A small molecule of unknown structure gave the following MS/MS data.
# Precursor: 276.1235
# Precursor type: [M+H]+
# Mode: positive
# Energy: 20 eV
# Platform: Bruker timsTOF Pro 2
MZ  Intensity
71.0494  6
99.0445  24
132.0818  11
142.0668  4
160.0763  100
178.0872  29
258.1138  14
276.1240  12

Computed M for [M+H]+: 276.1235 - 1.0073 = 275.1162
Candidates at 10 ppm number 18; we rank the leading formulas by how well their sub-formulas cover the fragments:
C15H17NO4 +1.7 ppm, 100%
C9H18N5O3P +5.4 ppm, 100%
C8H14FN7O3 +7.3 ppm, 100%
C13H14FN5O -7.3 ppm, 80%
Coverage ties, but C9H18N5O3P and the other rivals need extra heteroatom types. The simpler C15H17NO4 is right (+1.7 ppm; RDBE 8).
Going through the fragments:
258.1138 C15H16NO3+, loss of water (H2O)
178.0872 C10H12NO2+, loss of C5H6O2
160.0763 C10H10NO+, loss of C5H8O3
132.0818 C9H10N+, loss of C6H8O4
99.0445 C5H7O2+, loss of C10H11NO2
Fragment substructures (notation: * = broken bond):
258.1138 *C(=O)C1CC1c1ccc(NC(=O)C2CCOC2)cc1
178.0872 *Nc1ccc(C2CC2C(=O)O)cc1
132.0818 *Nc1ccc(C2CC2*)cc1
99.0445 *C(=O)C1CCOC1
We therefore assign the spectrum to O=C(Nc1ccc(C2CC2C(=O)O)cc1)C1CCOC1, a compound of formula C15H17NO4.
Any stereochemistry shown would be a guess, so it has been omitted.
